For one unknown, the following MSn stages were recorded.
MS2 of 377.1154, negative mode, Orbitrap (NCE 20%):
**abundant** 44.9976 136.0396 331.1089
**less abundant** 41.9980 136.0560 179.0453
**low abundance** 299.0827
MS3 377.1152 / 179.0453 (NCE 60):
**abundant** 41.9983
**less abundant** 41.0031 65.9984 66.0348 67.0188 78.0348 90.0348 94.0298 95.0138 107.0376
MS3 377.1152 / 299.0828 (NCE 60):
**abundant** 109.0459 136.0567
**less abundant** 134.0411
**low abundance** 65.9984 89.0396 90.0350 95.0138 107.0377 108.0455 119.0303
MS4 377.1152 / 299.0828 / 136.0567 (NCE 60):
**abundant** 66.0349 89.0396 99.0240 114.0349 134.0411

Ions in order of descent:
C18H18FN2O6-, minus C10H11FO3 gives C8H7N2O3-
C18H18FN2O6-, minus C2H6O3 gives C16H12FN2O3-, minus C8H5NO3 gives C8H7FN-
What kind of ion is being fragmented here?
[M+HCOO]-
Which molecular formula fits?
C17H17FN2O4
Structural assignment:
COC(CNC(=O)Nc1ccc2c(c1)OCO2)c1cccc(F)c1
